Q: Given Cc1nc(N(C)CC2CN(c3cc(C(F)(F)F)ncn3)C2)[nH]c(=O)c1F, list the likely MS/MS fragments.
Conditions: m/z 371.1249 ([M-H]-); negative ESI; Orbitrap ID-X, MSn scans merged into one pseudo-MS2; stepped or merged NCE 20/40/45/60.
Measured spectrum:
40.006 6
41.998 9 CNO-
55.030 50
57.002 6
65.014 41
68.995 18 CF3-
95.061 3 C5H7N2-
99.036 3 C4H4FN2-
127.031 5
129.026 3 C5H3F2N2-
135.017 4
154.041 4
156.057 99
161.082 6
162.028 100 C5H3F3N3-
162.086 4
166.041 11
196.088 52
371.122 100 C15H15F4N6O-
